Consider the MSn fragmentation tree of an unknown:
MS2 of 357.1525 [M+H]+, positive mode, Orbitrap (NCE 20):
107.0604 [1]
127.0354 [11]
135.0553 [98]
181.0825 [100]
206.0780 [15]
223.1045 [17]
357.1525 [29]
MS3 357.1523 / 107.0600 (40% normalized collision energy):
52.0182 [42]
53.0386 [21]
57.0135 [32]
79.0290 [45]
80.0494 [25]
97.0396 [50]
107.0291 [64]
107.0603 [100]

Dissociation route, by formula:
C19H19F2N4O+, minus C13H12F2N2O gives C6H7N2+
Question: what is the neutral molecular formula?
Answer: C19H18F2N4O
Question: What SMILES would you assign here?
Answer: Fc1ccc(C2(c3noc(CCc4cnccn4)n3)CCCC2)c(F)c1
